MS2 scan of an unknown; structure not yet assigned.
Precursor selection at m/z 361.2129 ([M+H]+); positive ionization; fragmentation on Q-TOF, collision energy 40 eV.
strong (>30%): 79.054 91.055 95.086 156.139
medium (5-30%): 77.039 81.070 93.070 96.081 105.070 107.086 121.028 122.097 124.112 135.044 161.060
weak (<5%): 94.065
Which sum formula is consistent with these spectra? C20H28N2O4
Structural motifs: methoxy, urea, benzene ring
Substance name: 3-cyclobutyl-N-[2-(2,3-dihydro-1,4-benzodioxin-2-yl)ethyl]-3-(methoxymethyl)azetidine-1-carboxamide
Assigned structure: COCC1(C2CCC2)CN(C(=O)NCCC2COc3ccccc3O2)C1
